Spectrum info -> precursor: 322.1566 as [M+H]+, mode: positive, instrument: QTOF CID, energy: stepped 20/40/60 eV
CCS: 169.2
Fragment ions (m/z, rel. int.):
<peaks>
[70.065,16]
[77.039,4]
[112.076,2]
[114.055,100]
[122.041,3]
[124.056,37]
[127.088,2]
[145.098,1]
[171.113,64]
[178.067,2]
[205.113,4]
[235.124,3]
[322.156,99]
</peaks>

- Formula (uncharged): C16H20FN3O3
- Proposed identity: 3-(2-{[1-(2-fluorophenyl)-2-oxopyrrolidin-3-yl](methyl)amino}ethyl)-1,3-oxazolidin-2-one
- Resolved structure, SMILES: CN(CCN1CCOC1=O)C1CCN(c2ccccc2F)C1=O
